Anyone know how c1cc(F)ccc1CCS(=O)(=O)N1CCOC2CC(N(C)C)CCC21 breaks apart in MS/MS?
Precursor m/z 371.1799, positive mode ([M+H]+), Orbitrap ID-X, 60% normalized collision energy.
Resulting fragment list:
| m/z | rel. int. | ion |
|---|---|---|
| 44.0493 | 4 | C2H6N+ |
| 46.0649 | 89 | C2H8N+ |
| 58.0649 | 5 | C3H8N+ |
| 79.0539 | 9 | C6H7+ |
| 81.0695 | 8 | C6H9+ |
| 82.0648 | 4 | C5H8N+ |
| 95.0488 | 10 | C6H7O+ |
| 96.0804 | 7 | C6H10N+ |
| 103.0538 | 85 | C8H7+ |
| 108.0804 | 8 | C7H10N+ |
| 110.0961 | 5 | C7H12N+ |
| 123.0601 | 100 | C8H8F+ |
| 124.1117 | 5 | C8H14N+ |
| 126.1273 | 7 | C8H16N+ |
| 138.0910 | 7 | C8H12NO+ |
| 139.0989 | 4 | C8H13NO+ |
